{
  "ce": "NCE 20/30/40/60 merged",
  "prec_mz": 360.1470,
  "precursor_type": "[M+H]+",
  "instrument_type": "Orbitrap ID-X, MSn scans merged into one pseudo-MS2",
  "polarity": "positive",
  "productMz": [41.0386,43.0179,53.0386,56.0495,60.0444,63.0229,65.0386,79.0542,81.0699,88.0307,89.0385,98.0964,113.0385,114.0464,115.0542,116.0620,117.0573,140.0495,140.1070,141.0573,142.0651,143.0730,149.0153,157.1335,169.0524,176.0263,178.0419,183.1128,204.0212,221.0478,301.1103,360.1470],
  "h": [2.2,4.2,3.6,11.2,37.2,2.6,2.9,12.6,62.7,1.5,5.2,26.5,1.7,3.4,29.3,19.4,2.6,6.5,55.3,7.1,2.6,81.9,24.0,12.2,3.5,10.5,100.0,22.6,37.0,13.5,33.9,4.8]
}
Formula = C19H22ClN3O2
Smiles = CC(=O)NC1CCC(NC(=O)c2cc(-c3ccc(Cl)cc3)c[nH]2)CC1
